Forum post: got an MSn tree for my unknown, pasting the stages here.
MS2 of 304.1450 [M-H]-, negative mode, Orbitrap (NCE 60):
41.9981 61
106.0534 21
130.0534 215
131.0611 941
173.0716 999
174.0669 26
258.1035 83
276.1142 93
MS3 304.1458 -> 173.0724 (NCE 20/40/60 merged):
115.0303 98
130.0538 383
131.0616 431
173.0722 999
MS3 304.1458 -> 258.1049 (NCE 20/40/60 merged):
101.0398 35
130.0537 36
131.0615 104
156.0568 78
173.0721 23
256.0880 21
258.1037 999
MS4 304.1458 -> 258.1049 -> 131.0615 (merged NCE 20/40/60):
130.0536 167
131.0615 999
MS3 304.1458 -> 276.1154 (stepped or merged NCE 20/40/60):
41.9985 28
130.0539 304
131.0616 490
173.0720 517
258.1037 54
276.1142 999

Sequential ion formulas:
C19H18N3O- -(C2H6O)-> C17H12N3- -(C9H5N)-> C8H7N2-
C19H18N3O- -(C2H4)-> C17H14N3O-
{"formula": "C19H19N3O", "smiles": "Cc1nc2c(C(=O)NC3(c4ccccc4)CCC3)cccc2[nH]1"}
